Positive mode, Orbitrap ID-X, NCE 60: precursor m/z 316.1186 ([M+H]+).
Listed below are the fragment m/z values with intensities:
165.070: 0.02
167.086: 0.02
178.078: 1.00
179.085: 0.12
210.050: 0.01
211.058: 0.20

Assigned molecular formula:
C18H21NS2
Detected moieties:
tertiary amine; thioether; benzene ring
Deduced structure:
CN(C)CCSC1c2ccccc2CSc2ccccc21
